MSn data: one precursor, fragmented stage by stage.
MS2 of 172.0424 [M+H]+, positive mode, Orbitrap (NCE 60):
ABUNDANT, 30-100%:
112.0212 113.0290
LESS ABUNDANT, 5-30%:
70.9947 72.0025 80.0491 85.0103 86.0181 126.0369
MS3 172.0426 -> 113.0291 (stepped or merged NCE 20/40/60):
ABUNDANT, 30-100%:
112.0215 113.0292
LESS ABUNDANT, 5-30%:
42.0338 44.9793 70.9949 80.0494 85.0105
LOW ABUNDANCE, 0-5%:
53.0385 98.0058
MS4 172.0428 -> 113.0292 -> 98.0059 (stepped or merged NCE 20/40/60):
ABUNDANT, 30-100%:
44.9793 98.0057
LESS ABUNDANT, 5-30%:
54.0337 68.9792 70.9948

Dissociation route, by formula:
C7H10NO2S+ -(C2H3O2)-> C5H7NS+ -(CH3)-> C4H4NS+
Formula: C7H9NO2S
Smiles: Cc1ncsc1CCC(=O)O
